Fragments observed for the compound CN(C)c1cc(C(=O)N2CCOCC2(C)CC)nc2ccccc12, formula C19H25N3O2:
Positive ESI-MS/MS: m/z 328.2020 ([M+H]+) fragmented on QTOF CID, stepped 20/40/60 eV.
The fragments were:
328.203 100 C19H26N3O2+
171.092 88 C11H11N2+
242.129 82 C14H16N3O+
156.069 21 C10H8N2+
260.140 18 C14H18N3O2+
169.077 16 C11H9N2+
129.058 13 C9H7N+
155.061 11 C10H7N2+
130.065 10 C9H8N+
CCS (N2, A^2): 182.7
